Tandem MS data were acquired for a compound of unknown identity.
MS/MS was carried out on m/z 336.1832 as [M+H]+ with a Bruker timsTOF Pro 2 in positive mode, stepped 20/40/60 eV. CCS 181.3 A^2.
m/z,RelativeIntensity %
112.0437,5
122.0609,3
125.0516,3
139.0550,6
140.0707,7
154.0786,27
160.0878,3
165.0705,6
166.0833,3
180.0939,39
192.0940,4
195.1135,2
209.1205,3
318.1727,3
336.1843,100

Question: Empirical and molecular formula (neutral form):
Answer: C16H22FN5O2
Question: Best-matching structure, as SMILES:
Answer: Fc1c(CC)ncnc1N1CC(N2CC(C(=O)N(C)C)CC2=O)C1
Question: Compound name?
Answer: 1-[1-(6-ethyl-5-fluoropyrimidin-4-yl)azetidin-3-yl]-N,N-dimethyl-5-oxopyrrolidine-3-carboxamide
